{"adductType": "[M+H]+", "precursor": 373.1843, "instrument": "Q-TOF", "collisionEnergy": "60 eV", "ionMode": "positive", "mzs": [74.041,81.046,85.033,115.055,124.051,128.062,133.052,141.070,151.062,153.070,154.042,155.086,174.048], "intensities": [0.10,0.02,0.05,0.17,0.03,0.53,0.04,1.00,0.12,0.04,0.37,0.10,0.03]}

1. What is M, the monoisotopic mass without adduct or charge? 372.1762
2. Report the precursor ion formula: C20H23F2N4O+
3. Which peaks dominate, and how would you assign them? 154.042 C6H5FN3O+; 151.062 C6H7N4O+; 128.062 C5H7FN3+
4. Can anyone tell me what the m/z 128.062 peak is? C5H7FN3+
5. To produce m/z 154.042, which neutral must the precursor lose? C14H18FN
6. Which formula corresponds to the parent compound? C20H22F2N4O
7. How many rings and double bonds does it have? 11
8. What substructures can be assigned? urea; benzene ring; pyrazole
9. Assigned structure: Cn1ncc(NC(=O)NCC(C)(C)c2ccc3ccccc3c2)c1C(F)F
